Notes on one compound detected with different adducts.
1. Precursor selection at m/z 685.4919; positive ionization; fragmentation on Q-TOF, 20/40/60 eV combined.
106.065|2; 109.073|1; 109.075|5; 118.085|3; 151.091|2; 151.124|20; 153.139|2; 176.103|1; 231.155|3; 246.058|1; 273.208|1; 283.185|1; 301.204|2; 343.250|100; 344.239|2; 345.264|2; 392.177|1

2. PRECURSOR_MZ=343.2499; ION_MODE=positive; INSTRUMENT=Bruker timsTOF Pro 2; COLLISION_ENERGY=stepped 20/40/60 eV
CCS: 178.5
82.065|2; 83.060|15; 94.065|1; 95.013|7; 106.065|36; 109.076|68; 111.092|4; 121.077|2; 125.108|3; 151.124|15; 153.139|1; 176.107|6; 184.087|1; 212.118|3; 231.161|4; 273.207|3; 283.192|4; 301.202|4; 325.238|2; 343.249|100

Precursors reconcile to 342.2423 from 685.4919 as [2M+H]+; 342.2426 from 343.2499 as [M+H]+.
Proposed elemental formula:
C20H30N4O
Can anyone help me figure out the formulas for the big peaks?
from the [M+H]+ precursor, 176.107 C11H14NO+, 151.124 C9H15N2+, 109.076 C6H9N2+, 106.065 C7H8N+, 83.060 C4H7N2+
Proposed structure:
Cc1c(C(C)NCc2ccc(NC(=O)C(C)C)cc2)cnn1C(C)C
